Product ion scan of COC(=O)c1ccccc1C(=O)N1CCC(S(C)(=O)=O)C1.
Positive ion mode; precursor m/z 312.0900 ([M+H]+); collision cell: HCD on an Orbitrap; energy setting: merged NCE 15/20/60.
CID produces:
163.0390	100
280.0640	34
133.0282	19
135.0439	16
160.0393	10
312.0894	8
95.0488	7
200.0709	3
79.0539	3
